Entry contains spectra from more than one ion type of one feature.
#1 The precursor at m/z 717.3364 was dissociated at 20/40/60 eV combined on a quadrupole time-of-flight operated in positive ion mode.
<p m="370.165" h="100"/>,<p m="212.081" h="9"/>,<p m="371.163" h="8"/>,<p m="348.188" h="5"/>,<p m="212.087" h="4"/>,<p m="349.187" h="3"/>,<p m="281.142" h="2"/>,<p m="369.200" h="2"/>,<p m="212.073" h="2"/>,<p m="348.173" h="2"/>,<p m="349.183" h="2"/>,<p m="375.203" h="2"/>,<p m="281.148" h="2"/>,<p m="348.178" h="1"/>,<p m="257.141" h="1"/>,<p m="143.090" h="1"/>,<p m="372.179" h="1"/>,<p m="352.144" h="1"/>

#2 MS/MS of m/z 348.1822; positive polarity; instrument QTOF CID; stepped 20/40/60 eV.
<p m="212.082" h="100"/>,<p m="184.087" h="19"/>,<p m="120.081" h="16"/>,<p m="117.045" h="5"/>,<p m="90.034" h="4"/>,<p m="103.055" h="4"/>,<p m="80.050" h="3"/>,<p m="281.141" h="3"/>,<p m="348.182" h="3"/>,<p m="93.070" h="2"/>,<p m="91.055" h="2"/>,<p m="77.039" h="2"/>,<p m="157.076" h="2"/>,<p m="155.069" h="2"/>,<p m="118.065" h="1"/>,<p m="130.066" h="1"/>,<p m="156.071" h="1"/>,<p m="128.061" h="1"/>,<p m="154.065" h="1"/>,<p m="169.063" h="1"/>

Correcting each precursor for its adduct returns 347.1736 from 717.3364 as [2M+Na]+, 347.1749 from 348.1822 as [M+H]+.
1. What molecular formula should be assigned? C20H21N5O
2. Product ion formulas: from the [M+H]+ precursor, 212.082 C12H10N3O+, 184.087 C11H10N3+, 120.081 C8H10N+, 117.045 C7H5N2+, 90.034 C6H4N+
3. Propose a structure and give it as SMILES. O=C(c1ccc(-c2nc(C3CC3)n[nH]2)cc1)N1CCCC1c1ccc[nH]1
